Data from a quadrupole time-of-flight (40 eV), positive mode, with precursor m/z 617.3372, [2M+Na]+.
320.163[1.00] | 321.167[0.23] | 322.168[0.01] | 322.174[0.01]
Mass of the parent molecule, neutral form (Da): 297.1729
What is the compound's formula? C19H23NO2
Key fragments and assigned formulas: 320.163 C19H23NNaO2+
